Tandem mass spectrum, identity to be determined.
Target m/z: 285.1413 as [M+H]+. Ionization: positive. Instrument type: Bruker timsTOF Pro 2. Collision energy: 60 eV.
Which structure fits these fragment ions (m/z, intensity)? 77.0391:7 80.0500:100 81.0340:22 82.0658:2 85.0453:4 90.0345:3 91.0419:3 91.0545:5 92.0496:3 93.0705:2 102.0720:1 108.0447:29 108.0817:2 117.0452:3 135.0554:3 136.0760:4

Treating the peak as [M+H]+ leaves a neutral of 285.1413 - 1.0073 = 284.1340 Da.
Accurate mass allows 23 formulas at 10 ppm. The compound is C14H18F2N2O2 (+1.4 ppm, 6 rings plus double bonds).
My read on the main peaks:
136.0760 C8H10NO+, loss of C6H9F2NO
117.0452 C7H5N2+, loss of C7H14F2O2
108.0447 C6H6NO+, loss of C8H13F2NO
85.0453 C5H6F+, loss of C9H13FN2O2
81.0340 C5H5O+, loss of C9H14F2N2O
80.0500 C5H6N+, loss of C9H13F2NO2
77.0391 C6H5+, loss of C8H14F2N2O2
Annotated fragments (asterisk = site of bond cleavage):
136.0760 *Cc1cccc(OCC)n1
80.0500 *c1cccc(*)n1
Identification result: N-(2,2-difluorocyclopentyl)-2-(6-ethoxypyridin-2-yl)acetamide (C14H18F2N2O2) with SMILES C1(NC(=O)Cc2cccc(OCC)n2)CCCC1(F)F.
